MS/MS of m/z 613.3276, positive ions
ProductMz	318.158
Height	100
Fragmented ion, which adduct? [2M+Na]+
Write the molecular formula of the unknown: C18H21N3O
Which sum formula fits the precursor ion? C36H42N6NaO2+
Which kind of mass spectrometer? Bruker timsTOF Pro 2
Collision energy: 40 eV
CCS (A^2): 270.6
